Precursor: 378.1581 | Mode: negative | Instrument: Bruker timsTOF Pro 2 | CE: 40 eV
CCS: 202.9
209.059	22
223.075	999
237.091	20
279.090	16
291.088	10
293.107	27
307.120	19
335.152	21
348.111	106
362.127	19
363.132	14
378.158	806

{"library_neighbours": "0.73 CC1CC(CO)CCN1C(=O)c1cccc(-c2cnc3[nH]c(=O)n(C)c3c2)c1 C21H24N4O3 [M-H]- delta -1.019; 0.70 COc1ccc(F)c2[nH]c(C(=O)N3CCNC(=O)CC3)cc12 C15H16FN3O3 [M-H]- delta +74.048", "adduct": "[M-H]-", "formula": "C20H21N5O3", "smiles": "C1(CC)C(=O)NCCN1C(=O)c1cccc(-c2cnc3[nH]c(=O)n(C)c3c2)c1"}
